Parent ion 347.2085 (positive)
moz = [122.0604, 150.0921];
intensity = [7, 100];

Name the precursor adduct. [M+H]+
Candidate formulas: C15H27FN4O4 (-1.2 ppm), C18H26N4O3 (+2.1 ppm), C15H30ClF3N2O (+3.9 ppm), C18H26F4N2 (-5.7 ppm); 28 CHNOPSFCl formulas within 10 ppm
Best-fit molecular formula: C18H26N4O3
Annotated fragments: 150.0921 C9H12NO+; 122.0604 C7H8NO+
Structure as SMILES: CCn1c(C)cc(C(=O)NCC2CC(c3nc(C)no3)CC2O)c1C
Instrument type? Bruker timsTOF Pro 2
CE: 40 eV
CCS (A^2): 193.3
